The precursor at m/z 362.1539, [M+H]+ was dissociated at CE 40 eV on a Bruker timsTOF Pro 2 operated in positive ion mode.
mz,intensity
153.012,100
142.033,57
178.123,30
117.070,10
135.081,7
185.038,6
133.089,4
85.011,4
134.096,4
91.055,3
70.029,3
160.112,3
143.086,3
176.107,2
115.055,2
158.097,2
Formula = C18H23N3O3S
Smiles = COCc1nc(CNC(=O)N2CCOC(C)(c3ccccc3)C2)cs1
